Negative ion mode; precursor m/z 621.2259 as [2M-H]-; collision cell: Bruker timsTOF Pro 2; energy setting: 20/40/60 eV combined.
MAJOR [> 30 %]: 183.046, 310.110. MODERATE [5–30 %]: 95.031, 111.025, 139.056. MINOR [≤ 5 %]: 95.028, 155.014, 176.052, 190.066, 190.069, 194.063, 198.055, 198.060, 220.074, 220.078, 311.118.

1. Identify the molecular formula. C15H18FNO5
2. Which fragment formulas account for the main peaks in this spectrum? 310.110 C15H17FNO5-, 198.055 C12H8NO2-, 111.025 C6H4FO-
3. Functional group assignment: carboxylic acid; amide; benzene ring; morpholine; aryl fluoride
4. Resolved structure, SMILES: CCOc1c(F)cccc1C(=O)N1CCOC(CC(=O)O)C1
